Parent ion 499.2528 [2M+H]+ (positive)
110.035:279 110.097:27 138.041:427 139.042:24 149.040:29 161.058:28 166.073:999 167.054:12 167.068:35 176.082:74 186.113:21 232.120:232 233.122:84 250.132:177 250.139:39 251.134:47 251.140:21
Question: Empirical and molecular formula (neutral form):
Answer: C11H15N5O2
Question: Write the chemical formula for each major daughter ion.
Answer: 250.132 C11H16N5O2+; 232.120 C11H14N5O+; 166.073 C6H8N5O+; 138.041 C4H4N5O+
Question: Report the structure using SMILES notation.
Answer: CCn1nnc2c(=O)n(CC3(O)CCC3)cnc21
Question: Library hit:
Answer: 3-ethyl-6-[(1-hydroxycyclobutyl)methyl]-3H,6H,7H-[1,2,3]triazolo[4,5-d]pyrimidin-7-one
Question: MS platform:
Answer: Bruker timsTOF Pro 2
Question: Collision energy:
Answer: 60 eV
